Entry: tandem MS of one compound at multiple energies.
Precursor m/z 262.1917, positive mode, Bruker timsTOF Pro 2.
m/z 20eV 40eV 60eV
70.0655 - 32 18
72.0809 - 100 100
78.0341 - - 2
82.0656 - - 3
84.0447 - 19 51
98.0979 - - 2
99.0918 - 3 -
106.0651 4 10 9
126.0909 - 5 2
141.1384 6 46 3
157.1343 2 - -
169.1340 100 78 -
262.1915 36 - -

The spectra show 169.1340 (C9H17N2O+) as the strongest signal at low energy, with 72.0809 (C4H10N+) taking its place at high energy.
Note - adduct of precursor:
[M+H]+
Major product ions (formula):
169.1340 C9H17N2O+, 141.1384 C8H17N2+, 106.0651 C7H8N+, 84.0447 C4H6NO+, 72.0809 C4H10N+, 70.0655 C4H8N+
Q: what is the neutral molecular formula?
C15H23N3O
Resolved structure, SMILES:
c1(CCN(C)C2CCN(C(C)C)C2=O)ccccn1
